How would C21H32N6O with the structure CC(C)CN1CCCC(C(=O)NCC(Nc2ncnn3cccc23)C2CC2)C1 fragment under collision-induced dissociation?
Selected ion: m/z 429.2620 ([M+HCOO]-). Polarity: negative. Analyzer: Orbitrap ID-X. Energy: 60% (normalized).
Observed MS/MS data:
small peaks, up to 5%: 44.998
mid-size peaks, 5 to 30%: 183.150 [C10H19N2O-] 91.030 41.998 [CNO-]
big peaks, over 30%: 133.051 [C6H5N4-] 216.125 [C11H14N5-]
